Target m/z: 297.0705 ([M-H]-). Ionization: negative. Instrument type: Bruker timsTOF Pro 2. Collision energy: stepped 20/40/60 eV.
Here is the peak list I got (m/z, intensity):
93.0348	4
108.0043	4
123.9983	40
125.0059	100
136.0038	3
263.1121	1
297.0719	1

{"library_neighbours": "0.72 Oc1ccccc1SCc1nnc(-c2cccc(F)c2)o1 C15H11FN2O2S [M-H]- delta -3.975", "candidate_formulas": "C16H14N2O2S (+0.6 ppm), C10H20Cl2N4S (-2.7 ppm), C15H19ClO2S (-5.5 ppm), C17H15O3P (+6.4 ppm); 52 CHNOPSFCl formulas within 10 ppm", "formula": "C16H14N2O2S", "precursor_ion": "C16H13N2O2S-", "fragments": "125.0059 C6H5OS-, 123.9983 C6H4OS-, 108.0043 C6H4S-, 93.0348 C6H5O-", "smiles": "Oc1ccccc1SCc1nnc(Cc2ccccc2)o1"}
